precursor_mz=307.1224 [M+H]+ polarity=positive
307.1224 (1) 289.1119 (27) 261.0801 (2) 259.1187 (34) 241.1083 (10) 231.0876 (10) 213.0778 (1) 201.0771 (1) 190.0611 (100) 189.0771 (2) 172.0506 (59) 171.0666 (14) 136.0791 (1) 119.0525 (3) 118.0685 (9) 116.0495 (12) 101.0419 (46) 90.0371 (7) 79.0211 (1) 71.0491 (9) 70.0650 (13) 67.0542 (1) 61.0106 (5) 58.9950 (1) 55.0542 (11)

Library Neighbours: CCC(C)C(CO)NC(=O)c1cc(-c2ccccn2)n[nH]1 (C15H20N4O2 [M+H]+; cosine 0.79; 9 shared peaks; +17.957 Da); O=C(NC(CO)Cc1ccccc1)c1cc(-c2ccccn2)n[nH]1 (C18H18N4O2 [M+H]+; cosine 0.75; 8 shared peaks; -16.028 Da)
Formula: C14H18N4O2S
Fragments: 259.1187 C13H15N4O2+; 172.0506 C9H6N3O+; 101.0419 C5H9S+
Smiles: CSCCC(CO)NC(=O)c1cc(-c2ccccn2)n[nH]1
Name: N-)1-hydroxy-4-(methylsulfanyl)butan-2-yl(-3-(pyridin-2-yl)-1H-pyrazole-5-carboxamide
Instrument: Orbitrap ID-X
Collision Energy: 30% (normalized)
